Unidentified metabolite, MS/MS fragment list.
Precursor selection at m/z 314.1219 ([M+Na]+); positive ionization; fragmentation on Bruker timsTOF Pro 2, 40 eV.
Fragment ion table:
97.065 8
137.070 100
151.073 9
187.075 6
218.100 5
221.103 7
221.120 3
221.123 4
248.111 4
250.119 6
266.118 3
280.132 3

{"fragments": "137.070 C7H9N2O+", "formula": "C13H17N5O3", "rdbe": "8", "smiles": "Cc1nn(C)c(C)c1C(=O)N1CCOCC1c1ncon1"}
